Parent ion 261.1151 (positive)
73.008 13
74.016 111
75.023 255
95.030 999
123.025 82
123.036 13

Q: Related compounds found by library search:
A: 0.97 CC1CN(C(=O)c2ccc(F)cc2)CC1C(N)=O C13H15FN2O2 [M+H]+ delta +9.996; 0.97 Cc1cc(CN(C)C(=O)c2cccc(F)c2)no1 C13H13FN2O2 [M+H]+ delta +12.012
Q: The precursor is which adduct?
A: [M+H]+
Q: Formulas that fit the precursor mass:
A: C13H13FN4O (+1.9 ppm), C16H12N4 (+6.3 ppm), C12H17FO5 (+7.0 ppm), C8H16N6O2S (+8.8 ppm), C8H19F2N2O3P (-8.9 ppm); 19 CHNOPSFCl formulas within 10 ppm
Q: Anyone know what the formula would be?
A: C13H13FN4O
Q: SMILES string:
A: Cc1nnc(NC(=O)c2cccc(F)c2)n1C1CC1
Q: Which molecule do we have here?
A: N-(4-cyclopropyl-5-methyl-4H-1,2,4-triazol-3-yl)-3-fluorobenzamide
Q: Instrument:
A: Bruker timsTOF Pro 2
Q: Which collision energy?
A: 60 eV
Q: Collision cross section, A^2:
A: 156.4
